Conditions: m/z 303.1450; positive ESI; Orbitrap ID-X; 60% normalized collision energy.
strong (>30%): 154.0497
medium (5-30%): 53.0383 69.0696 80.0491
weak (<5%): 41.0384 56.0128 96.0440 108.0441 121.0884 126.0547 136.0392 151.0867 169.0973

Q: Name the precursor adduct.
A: [M+H]+
Q: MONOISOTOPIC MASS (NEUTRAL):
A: 302.1379
Q: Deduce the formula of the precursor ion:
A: C15H19N4O3+
Q: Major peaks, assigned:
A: 136.0392 C7H6NO2+; 108.0441 C6H6NO+; 80.0491 C5H6N+; 69.0696 C5H9+; 53.0383 C4H5+
Q: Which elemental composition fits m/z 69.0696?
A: C5H9+
Q: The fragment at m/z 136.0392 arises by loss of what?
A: C8H13N3O
Q: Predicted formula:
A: C15H18N4O3
Q: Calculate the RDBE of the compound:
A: 9
Q: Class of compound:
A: Organic acids and derivatives > Carboxylic acids and derivatives > Carboxylic acid derivatives
Q: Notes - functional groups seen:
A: amide
Q: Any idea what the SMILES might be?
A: C1CCCC1c1nc(CNC(=O)c2coc(C3CC3)n2)no1
